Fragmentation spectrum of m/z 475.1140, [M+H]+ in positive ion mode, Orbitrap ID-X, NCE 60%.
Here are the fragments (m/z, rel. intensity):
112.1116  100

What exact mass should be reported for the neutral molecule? 474.1067. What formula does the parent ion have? C22H25BrFN4O2+. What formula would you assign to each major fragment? 112.1116 C7H14N+. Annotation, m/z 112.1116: C7H14N+. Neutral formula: C22H24BrFN4O2. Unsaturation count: 12. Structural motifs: methoxy; tertiary amine; aniline nitrogen; benzene ring; piperidine; pyrimidine; aryl fluoride. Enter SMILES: COc1cc2c(Nc3ccc(Br)cc3F)ncnc2cc1OCC1CCN(C)CC1. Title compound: Vandetanib.
